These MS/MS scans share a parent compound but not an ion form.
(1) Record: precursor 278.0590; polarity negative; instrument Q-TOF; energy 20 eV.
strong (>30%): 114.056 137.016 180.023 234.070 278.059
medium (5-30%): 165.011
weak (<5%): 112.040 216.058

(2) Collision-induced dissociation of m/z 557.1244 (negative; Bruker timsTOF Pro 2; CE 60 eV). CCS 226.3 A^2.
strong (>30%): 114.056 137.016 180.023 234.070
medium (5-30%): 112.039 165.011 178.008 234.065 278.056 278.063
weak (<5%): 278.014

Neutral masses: 279.0663 from 278.0590 as [M-H]-; 279.0658 from 557.1244 as [2M-H]-.
Determine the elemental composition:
C14H14ClNO3
What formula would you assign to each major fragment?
from the [2M-H]- precursor, 234.070 C13H13ClNO-, 180.023 C9H7ClNO-, 137.016 C8H6Cl-, 114.056 C5H8NO2-, 112.039 C5H6NO2-
Identity:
1-{4-chlorobicyclo[4.2.0]octa-1,3,5-triene-7-carbonyl}pyrrolidine-3-carboxylic acid
SMILES:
O=C(O)C1CCN(C(=O)C2Cc3ccc(Cl)cc32)C1
